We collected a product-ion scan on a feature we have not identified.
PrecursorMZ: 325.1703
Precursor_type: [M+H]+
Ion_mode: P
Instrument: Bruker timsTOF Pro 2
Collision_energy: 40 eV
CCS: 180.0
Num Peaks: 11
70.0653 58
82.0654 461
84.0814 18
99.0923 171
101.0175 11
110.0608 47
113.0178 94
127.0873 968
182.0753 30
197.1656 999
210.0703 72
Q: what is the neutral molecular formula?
C15H24N4O2S
Q: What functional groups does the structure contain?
amide; tertiary amine; pyrrolidine; thiazole
Enter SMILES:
O=C(CN1CCCC1C(=O)Nc1nccs1)NC(C)(C)CC
Compound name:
1-{[(2-methylbutan-2-yl)carbamoyl]methyl}-N-(1,3-thiazol-2-yl)pyrrolidine-2-carboxamide
